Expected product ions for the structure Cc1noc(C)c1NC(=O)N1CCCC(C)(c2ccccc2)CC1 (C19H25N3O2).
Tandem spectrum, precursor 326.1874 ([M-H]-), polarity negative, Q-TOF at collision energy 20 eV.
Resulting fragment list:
- 98.025=117
- 110.049=97
- 138.043=331
- 163.086=42
- 188.144=481
- 230.154=39
- 241.134=436
- 282.198=137
- 284.177=51
- 285.161=291
- 326.188=999
Ion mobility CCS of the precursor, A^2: 183.8
